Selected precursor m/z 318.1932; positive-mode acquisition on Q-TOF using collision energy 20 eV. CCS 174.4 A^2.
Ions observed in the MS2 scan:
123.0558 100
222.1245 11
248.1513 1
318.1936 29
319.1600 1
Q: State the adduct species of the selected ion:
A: [M+H]+
Q: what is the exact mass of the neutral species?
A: 317.1852
Q: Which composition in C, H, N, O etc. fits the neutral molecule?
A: C16H23N5O2
Q: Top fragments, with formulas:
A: 222.1245 C11H16N3O2+; 123.0558 C6H7N2O+
Q: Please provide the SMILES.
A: Cc1nn(C)cc1C(=O)N1CCCC(c2noc(C(C)C)n2)C1
